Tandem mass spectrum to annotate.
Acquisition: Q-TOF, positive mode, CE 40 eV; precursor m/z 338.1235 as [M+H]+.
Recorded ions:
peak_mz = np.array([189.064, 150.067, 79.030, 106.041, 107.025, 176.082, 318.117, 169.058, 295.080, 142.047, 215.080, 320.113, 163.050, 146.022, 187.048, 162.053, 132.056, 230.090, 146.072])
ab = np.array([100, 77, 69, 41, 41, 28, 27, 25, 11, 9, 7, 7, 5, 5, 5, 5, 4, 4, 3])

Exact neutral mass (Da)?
337.1150
Fragment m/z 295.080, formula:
C13H10F3N4O+
Which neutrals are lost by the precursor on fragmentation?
H2O (water) to 320.113; FH (hydrogen fluoride) to 318.117
Formula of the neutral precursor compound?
C15H14F3N5O
Number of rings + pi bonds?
10
Molecular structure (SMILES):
O=C(c1cnccn1)N1CCN(c2ccc(C(F)(F)F)cn2)CC1
